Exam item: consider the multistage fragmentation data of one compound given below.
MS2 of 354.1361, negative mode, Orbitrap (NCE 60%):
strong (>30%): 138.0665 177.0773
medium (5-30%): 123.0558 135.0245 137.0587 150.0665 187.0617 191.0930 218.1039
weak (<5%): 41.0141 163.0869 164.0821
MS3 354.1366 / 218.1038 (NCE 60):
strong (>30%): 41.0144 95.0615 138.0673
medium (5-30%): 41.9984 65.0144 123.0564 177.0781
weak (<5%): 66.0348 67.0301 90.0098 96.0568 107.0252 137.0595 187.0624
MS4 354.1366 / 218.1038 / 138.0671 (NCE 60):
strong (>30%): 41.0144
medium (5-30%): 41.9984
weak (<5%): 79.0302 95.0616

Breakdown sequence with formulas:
C18H17FN5O2-, minus C8H5FO gives C10H12N5O-, minus C4H4N2 gives C6H8N3O-
Which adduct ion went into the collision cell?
[M-H]-
What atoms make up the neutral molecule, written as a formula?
C18H18FN5O2
Top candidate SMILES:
Cc1cc(NC(=O)Cc2ccc(F)cc2)n(-c2nc(=O)c(C)c(C)[nH]2)n1
